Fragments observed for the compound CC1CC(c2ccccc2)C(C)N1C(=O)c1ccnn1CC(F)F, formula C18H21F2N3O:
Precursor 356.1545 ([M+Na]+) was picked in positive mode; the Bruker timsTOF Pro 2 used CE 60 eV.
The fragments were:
```text
[91.053,1.000] C7H7+
[133.066,0.757]
[139.030,0.438] C6H4FN2O+
[117.071,0.407]
[118.078,0.369]
[161.096,0.223]
[129.071,0.155]
[113.051,0.153] C5H6FN2+
```
